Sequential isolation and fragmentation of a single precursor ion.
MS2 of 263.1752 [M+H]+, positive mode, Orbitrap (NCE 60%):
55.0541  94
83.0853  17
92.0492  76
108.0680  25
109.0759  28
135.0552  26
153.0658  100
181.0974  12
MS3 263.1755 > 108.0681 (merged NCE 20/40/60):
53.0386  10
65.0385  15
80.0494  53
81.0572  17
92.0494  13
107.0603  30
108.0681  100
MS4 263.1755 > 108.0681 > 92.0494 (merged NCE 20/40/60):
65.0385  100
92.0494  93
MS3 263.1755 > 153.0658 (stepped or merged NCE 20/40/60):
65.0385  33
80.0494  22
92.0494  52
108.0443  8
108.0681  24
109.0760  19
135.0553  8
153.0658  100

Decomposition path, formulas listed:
C15H23N2O2+ -(C9H15O2)-> C6H8N2+ -(H2N)-> C6H6N+
C15H23N2O2+ -(C8H14)-> C7H9N2O2+
{"formula": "C15H22N2O2", "name": "Ferrostatin-1", "smiles": "CCOC(=O)c1ccc(NC2CCCCC2)c(N)c1"}
